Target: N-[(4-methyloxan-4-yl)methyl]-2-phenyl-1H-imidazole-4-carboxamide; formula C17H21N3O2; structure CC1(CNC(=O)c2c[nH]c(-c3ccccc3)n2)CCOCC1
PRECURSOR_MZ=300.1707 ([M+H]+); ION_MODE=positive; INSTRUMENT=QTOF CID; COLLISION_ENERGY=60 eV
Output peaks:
171.056 408 C10H7N2O+
170.071 22 C10H8N3+
143.061 211 C9H7N2+
128.050 113 C9H6N+
116.050 999
89.039 83
77.039 21 C6H5+
